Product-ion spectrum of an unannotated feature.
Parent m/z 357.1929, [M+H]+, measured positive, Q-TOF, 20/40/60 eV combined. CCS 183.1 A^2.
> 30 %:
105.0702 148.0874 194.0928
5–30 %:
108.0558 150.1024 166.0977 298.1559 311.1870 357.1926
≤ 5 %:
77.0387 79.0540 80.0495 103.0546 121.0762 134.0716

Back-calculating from [M+H]+, 357.1929 - 1.0073 yields a neutral mass of 356.1856 Da.
There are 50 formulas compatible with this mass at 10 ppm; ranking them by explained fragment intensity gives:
C16H25FN4O4 -1.0 ppm, 100%
C19H24N4O3 +2.2 ppm, 100%
C13H25N8O2P +5.1 ppm, 100%
C12H21FN10O2 +6.5 ppm, 100%
Coverage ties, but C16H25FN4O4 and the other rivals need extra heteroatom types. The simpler C19H24N4O3 is right (+2.2 ppm; RDBE 10).
Reading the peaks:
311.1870 C18H23N4O+, loss of formic acid (or H2O + CO) (CH2O2)
194.0928 C9H12N3O2+, loss of C10H13NO
166.0977 C8H12N3O+, loss of C11H13NO2
150.1024 C8H12N3+, loss of C11H13NO3
148.0874 C8H10N3+, loss of C11H15NO3
108.0558 C5H6N3+, loss of C14H19NO3
105.0702 C8H9+, loss of C11H16N4O3
Explained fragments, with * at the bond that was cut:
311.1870 *C1CCC(C(=O)N(C)Cc2ccccc2C)N1c1cnn(C)c1
194.0928 *C1CCC(C(=O)O)N1c1cnn(C)c1
150.1024 *C1CCC(*)N1c1cnn(C)c1
148.0874 *C1CCC(*)N1c1cnn(C)c1
Confirmed: Cc1ccccc1CN(C)C(=O)C1CCC(C(=O)O)N1c1cnn(C)c1 (C19H24N4O3).
